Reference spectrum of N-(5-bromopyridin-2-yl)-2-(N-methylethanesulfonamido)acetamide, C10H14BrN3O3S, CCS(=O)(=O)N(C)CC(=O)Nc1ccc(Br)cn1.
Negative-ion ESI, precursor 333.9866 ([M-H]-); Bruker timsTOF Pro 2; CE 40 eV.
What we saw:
63.9627,4 "O2S-"
78.9188,24 "Br-"
162.0229,16 "C5H8NO3S-"
162.0270,5
170.9546,100 "C5H4BrN2-"
241.9948,38 "C8H9BrN3O-"
CCS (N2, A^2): 164.8
